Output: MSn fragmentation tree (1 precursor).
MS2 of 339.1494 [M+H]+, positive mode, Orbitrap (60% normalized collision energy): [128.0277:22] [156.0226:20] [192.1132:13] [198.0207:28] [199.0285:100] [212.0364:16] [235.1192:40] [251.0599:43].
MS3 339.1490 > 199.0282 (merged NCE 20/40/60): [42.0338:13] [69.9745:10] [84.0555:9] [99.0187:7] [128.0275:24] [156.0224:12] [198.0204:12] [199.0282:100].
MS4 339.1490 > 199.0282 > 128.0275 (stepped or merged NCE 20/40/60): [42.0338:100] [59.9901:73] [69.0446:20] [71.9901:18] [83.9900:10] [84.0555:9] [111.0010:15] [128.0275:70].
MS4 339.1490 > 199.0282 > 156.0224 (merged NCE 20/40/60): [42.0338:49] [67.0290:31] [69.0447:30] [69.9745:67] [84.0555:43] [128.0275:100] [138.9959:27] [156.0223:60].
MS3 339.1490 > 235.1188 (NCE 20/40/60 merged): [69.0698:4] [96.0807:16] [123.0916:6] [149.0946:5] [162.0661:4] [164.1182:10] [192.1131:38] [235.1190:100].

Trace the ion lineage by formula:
C15H23N4O3S+ -(C9H16O)-> C6H7N4O2S+ -(CHNO)-> C5H6N3OS+
C15H23N4O3S+ -(C4H8OS)-> C11H15N4O2+
Question: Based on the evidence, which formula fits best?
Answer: C15H22N4O3S
Question: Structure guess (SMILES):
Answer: CC(=O)C(C)Sc1nc2c(c(=O)[nH]c(=O)n2C)n1CCC(C)C
